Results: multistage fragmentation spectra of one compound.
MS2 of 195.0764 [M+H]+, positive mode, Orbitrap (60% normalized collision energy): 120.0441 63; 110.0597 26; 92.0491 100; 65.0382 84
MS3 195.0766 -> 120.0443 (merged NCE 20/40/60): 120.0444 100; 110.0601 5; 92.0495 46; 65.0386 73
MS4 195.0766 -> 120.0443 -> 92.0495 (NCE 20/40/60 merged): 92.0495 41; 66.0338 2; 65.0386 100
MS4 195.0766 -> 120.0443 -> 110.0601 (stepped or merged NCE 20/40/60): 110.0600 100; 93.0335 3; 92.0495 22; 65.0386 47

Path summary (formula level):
C9H11N2O3+ -(C2H5NO2)-> C7H6NO+ -(CO)-> C6H6N+
{"formula": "C9H10N2O3", "name": "4-Aminohippuric acid", "smiles": "O=C(O)CNC(=O)c1ccc(N)cc1", "reported_from": "Daphnia magna"}
